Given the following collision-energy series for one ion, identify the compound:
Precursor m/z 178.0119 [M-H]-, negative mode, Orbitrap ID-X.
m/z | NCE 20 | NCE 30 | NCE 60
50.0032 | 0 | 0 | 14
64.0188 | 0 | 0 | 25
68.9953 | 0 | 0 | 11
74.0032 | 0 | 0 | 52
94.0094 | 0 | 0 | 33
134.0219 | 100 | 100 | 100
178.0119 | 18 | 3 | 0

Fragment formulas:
134.0219 C5H3F3N-; 94.0094 C5HFN-; 74.0032 C5N-; 68.9953 CF3-; 64.0188 C4H2N-
Formula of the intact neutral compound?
C6H4F3NO2
Report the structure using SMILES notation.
O=C(O)c1c[nH]c(C(F)(F)F)c1
